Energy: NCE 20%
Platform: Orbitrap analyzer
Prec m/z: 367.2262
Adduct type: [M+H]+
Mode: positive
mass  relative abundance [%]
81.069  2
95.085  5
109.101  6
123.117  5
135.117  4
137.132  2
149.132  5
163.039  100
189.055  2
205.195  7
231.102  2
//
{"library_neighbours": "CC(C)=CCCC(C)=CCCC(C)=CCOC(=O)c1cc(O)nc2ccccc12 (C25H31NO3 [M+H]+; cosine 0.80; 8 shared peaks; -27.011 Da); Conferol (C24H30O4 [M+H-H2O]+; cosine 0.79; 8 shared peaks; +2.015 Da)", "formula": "C24H30O3", "precursor_ion": "C24H31O3+", "fragments": "205.195 C15H25+; 163.039 C9H7O3+; 109.101 C8H13+", "class": "Lipids and lipid-like molecules / Prenol lipids", "groups": "benzene ring; prenyl", "smiles": "CC(C)=CCCC(C)=CCCC(C)=CCOc1ccc2ccc(=O)oc2c1", "name": "Umbelliprenin", "main_genus": "Ferula"}
